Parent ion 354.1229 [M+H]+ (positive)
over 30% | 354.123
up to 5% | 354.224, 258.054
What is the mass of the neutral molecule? 353.1156
MolecularFormula: C17H16ClN7
Instrument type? Orbitrap ID-X
CE: NCE 15
